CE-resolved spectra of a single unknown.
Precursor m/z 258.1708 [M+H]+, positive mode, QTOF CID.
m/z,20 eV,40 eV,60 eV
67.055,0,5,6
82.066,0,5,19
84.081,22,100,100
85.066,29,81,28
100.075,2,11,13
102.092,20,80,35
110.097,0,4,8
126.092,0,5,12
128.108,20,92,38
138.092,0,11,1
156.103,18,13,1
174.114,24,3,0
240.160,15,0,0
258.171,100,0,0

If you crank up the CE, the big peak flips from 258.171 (C13H24NO4+) to 84.081 (C5H10N+).
What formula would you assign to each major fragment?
240.160 C13H22NO3+; 174.114 C8H16NO3+; 156.103 C8H14NO2+; 138.092 C8H12NO+; 128.108 C7H14NO+; 126.092 C7H12NO+; 102.092 C5H12NO+; 100.075 C5H10NO+
Assigned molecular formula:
C13H23NO4
Suggested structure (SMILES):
CC(OCC1CCCO1)C(=O)N1CCCC1CO
